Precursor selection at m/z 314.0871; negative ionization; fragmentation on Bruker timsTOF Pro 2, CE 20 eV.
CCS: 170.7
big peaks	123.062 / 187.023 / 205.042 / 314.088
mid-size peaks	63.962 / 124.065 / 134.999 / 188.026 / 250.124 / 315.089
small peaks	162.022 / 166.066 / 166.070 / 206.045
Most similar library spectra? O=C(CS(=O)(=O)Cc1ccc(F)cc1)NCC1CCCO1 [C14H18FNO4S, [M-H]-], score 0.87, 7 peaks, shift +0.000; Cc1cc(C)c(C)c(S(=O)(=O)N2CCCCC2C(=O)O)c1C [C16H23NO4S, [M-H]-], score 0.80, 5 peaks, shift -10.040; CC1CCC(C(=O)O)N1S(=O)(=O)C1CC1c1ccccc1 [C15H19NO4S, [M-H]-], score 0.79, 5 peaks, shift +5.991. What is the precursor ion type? [M-H]-. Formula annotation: C14H18FNO4S. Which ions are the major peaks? 205.042 C7H11NO4S-, 187.023 C8H8FO2S-, 162.022 C5H8NO3S-, 134.999 C3H5NO3S-, 63.962 O2S-. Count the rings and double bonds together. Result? 6. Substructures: amide; sulfone; benzene ring; aryl fluoride. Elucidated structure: O=C(CS(=O)(=O)Cc1cccc(F)c1)NCC1CCCO1.
